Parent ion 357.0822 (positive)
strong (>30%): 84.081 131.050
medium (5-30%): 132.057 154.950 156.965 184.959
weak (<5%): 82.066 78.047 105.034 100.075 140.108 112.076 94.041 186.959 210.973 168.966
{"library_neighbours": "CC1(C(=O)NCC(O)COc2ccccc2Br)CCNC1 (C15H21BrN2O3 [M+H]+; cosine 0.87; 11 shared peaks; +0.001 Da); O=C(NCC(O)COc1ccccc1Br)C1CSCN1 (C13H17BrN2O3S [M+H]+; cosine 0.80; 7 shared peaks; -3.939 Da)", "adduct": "[M+H]+", "formula": "C15H21BrN2O3", "fragments": "156.965 C6H6Br+; 154.950 C6H4Br+; 132.057 C9H8O+; 131.050 C9H7O+; 84.081 C5H10N+", "smiles": "O=C(NCC(O)COc1ccccc1Br)C1CCCNC1", "name": "N-[3-(2-bromophenoxy)-2-hydroxypropyl]piperidine-3-carboxamide", "instrument": "Bruker timsTOF Pro 2", "collision_energy": "60 eV"}
